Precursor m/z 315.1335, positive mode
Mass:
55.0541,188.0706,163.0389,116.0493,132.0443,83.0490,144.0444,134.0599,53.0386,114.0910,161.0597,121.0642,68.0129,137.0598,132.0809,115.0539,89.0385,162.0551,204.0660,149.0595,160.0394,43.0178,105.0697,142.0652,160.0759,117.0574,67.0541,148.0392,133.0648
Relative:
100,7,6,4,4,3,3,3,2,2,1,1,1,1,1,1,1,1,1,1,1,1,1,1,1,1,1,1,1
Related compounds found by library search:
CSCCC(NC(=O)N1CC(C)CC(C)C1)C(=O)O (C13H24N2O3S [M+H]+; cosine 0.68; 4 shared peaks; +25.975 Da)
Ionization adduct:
[M+H]+
What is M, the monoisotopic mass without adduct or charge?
314.1267
Formulas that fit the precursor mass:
C17H18N2O4 (-1.4 ppm), C9H20ClFN6O3 (-2.3 ppm), C12H21F3N2O2S (-4.3 ppm), C11H24Cl2N4O2 (-4.5 ppm); 23 CHNOPSFCl formulas within 5 ppm
Chemical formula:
C17H18N2O4
Formula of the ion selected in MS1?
C17H19N2O4+
Interpreted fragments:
188.0706 C11H10NO2+, 116.0493 C8H6N+, 55.0541 C4H7+
Neutral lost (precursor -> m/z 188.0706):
C6H9NO2
Structure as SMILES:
C(NC(=O)C1CCC1)c1cc(-c2ccc3c(c2)OCCO3)on1
Instrument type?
Orbitrap ID-X
Which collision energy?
60% (normalized)
